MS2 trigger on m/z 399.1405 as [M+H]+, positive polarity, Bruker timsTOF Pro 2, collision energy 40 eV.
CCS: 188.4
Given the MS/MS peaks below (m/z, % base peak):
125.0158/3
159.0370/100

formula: C18H21ClF2N4O2
smiles: Cn1ncc(C(=O)NCC(c2ccccc2Cl)N2CCOCC2)c1C(F)F
